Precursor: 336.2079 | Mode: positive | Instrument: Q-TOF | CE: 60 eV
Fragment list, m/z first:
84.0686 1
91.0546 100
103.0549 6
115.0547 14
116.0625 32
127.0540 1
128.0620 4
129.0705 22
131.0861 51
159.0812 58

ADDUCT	[M+H]+
FORMULA	C21H25N3O
SMILES	O=C(c1ccc2c(c1)CCCC2)N1CCN(Cc2ccccn2)CC1
